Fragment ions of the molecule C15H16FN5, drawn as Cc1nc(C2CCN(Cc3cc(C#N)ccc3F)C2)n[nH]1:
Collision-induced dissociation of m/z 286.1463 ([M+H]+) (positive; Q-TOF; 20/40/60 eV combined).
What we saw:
s [> 30 %] | 134.041 [C8H5FN+] 286.147 [C15H17FN5+]
m [5–30 %] | 84.055 [C3H6N3+] 107.030 [C7H4F+] 110.071 [C5H8N3+] 124.087 [C6H10N3+] 151.098 [C7H11N4+] 284.130
